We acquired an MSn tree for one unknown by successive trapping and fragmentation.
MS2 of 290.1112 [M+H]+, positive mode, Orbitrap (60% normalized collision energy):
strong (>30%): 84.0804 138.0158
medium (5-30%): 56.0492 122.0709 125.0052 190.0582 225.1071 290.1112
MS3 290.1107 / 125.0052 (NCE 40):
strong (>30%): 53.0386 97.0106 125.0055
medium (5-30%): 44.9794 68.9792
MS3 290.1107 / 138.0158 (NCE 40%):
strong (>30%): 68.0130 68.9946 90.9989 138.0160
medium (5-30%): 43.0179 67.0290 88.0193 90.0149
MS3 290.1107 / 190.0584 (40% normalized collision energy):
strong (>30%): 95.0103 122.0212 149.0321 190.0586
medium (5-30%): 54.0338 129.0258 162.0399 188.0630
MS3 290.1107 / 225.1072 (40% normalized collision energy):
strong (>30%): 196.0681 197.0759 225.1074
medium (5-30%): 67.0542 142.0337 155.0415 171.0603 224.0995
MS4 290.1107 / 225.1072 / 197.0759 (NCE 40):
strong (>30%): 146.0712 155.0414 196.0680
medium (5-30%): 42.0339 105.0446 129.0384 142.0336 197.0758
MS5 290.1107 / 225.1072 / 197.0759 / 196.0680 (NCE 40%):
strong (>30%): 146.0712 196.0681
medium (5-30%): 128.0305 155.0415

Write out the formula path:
C12H15F3N3O2+, minus C5H8O2 gives C7H7F3N3+
C12H15F3N3O2+, minus CH2FO2 gives C11H13F2N3+, minus C2H4 gives C9H9F2N3+, minus H gives C9H8F2N3+
Formula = C12H14F3N3O2
Smiles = Cc1nc(N2CCCC(C(=O)O)C2)cc(C(F)(F)F)n1
